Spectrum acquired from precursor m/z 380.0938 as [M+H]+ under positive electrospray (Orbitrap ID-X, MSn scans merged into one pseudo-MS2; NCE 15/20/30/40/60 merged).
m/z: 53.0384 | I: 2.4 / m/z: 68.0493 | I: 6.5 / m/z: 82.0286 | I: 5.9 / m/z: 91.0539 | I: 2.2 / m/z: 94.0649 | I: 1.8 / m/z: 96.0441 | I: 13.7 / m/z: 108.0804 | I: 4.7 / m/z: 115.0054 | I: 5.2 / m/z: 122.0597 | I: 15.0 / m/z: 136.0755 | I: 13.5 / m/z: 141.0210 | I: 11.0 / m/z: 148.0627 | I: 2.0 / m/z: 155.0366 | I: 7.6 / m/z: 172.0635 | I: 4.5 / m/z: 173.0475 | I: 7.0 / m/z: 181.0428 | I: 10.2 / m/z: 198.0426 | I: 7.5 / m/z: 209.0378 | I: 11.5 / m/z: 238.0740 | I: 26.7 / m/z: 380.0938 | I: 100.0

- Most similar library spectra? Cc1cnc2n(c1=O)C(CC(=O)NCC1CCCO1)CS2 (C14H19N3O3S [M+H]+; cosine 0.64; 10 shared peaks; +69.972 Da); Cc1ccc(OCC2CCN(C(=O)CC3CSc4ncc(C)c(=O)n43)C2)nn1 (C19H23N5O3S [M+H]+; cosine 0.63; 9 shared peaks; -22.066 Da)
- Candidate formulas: C16H18ClN5O2S (-1.2 ppm), C13H21N3O6S2 (-1.7 ppm), C19H19F2NOS2 (-2.9 ppm), C17H13N7O2S (+3.6 ppm); 69 CHNOPSFCl formulas within 5 ppm
- Top-ranked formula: C16H18ClN5O2S
- Best-matching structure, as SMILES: Cc1cnc2n(c1=O)C(CC(=O)N1CC(Cn3cc(Cl)cn3)C1)CS2
